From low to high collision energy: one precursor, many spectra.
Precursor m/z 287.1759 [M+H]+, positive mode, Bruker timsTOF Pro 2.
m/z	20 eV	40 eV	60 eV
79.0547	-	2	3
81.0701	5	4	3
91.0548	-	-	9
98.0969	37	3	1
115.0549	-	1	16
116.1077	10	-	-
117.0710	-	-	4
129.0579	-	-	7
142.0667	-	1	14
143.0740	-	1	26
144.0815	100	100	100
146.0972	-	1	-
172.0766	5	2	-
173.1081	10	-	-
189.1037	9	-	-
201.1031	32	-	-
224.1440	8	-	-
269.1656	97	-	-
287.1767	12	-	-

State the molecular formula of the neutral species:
C17H22N2O2
Q: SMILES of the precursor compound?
Cc1cccc2c(CC(=O)NCC3CCCC3O)c[nH]c12
Name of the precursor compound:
N-{[(1S,2R)-2-hydroxycyclopentyl]methyl}-2-(7-methyl-1H-indol-3-yl)acetamide
